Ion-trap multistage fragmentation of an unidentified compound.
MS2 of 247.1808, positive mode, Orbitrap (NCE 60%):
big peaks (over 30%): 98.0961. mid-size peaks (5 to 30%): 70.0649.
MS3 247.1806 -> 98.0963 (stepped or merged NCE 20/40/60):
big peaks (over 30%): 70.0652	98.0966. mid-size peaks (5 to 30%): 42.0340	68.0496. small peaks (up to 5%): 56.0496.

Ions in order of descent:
C15H23N2O+ -(C9H11NO)-> C6H12N+
1. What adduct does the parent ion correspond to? [M+H]+
2. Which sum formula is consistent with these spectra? C15H22N2O
3. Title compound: mepivacaine
4. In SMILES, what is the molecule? Cc1cccc(C)c1NC(=O)C1CCCCN1C
